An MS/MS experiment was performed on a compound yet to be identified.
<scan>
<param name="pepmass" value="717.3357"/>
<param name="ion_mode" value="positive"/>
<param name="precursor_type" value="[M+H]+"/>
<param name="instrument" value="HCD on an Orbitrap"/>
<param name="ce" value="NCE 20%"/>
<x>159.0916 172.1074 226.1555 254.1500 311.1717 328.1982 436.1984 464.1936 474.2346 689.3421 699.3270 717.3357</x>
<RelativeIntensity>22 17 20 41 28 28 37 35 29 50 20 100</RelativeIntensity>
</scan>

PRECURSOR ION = C36H45N8O8+
DIAGNOSTIC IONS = 159.0916 = tryptophan immonium
FORMULA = C36H44N8O8
RDBE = 19
CLASS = Carboxylic acids and derivatives / Amino acids, peptides, and analogues
GROUPS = lactam, phenol, benzene ring, indole, pyrrolidine
SMILES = CC(C)C1NC(=O)CNC(=O)C2CCCN2C(=O)C(Cc2c[nH]c3ccccc23)NC(=O)CNC(=O)C(Cc2ccc(O)cc2)NC(=O)CNC1=O
NAME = Cyclo(glycyltryptophylprolylglycylvalylglycyltyrosyl)
